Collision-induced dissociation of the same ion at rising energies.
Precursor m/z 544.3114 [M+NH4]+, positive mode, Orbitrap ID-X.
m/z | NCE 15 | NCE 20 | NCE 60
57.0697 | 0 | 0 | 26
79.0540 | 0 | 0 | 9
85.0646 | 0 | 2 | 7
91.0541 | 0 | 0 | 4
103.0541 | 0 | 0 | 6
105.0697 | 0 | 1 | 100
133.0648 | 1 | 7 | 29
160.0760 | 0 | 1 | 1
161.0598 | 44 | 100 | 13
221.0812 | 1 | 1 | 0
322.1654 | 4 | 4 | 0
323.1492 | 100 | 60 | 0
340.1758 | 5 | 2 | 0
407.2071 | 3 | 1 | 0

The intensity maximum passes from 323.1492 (C17H23O6+) at low energy to 105.0697 (C8H9+) at high energy.
Question: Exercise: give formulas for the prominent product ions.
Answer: 323.1492 C17H23O6+; 161.0598 C10H9O2+; 133.0648 C9H9O+; 105.0697 C8H9+; 57.0697 C4H9+
Question: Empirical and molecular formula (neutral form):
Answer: C27H42O10
Question: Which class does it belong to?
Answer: Organic acids and derivatives > Carboxylic acids and derivatives > Tetracarboxylic acids and derivatives
Question: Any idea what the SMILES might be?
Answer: CC(=O)OC1CC2C(COC(=O)CC(C)C)=COC(OC(=O)CC(C)C)C2C1(O)COC(=O)CC(C)C
